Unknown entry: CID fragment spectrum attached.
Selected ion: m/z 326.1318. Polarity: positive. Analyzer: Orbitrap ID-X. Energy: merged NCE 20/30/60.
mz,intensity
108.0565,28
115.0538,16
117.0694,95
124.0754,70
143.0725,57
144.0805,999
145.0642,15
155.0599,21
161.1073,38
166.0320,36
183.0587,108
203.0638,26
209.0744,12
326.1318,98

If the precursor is [M+H]+, then M = 326.1318 - 1.0073 = 325.1245 Da.
formula_candidates=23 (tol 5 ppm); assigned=C18H19N3OS; error=-1.1 ppm; rdbe=11
Breaking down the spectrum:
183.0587 C8H11N2OS+, loss of C10H9N
166.0320 C8H8NOS+, loss of C10H12N2
161.1073 C10H13N2+, loss of C8H7NOS
144.0805 C10H10N+, loss of C8H10N2OS
143.0725 C10H9N+, loss of C8H11N2OS
124.0754 C7H10NO+, loss of C11H10N2S
With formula C18H19N3OS, the structure that explains the spectrum is COc1ccc(NC(=S)NCCc2c[nH]c3ccccc23)cc1.
